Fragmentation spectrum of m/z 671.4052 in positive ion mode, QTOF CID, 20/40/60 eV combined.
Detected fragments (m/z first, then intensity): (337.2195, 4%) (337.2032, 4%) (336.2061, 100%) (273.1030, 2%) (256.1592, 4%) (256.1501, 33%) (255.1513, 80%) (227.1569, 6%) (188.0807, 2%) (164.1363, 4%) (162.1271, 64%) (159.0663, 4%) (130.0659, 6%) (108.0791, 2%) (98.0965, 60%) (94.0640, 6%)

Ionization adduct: [2M+H]+. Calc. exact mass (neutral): 335.1998. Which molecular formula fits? C21H25N3O. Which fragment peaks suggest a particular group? 130.0659 = indolylmethyl (quinolinium). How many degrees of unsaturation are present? 11. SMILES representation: Cn1cccc1C1CCCCCN1C(=O)Cc1c[nH]c2ccccc12.
